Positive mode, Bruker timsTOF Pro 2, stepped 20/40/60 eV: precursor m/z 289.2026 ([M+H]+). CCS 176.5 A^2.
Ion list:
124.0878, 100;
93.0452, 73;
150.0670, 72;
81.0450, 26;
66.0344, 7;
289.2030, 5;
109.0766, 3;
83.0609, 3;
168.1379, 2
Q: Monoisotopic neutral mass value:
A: 288.1950
Q: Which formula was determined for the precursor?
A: C16H25N4O+
Q: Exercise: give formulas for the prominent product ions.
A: 150.0670 C7H8N3O+; 124.0878 C6H10N3+; 93.0452 C5H5N2+; 81.0450 C4H5N2+; 66.0344 C4H4N+
Q: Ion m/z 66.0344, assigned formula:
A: C4H4N+
Q: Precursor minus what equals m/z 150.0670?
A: C9H17N
Q: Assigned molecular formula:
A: C16H24N4O
Q: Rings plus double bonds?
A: 7
Q: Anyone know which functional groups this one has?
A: urea
Q: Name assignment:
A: 3-(2-cyclohexylcyclopropyl)-1-methyl-1-[(pyrazin-2-yl)methyl]urea
Q: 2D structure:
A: n1ccncc1CN(C)C(=O)NC1CC1C1CCCCC1
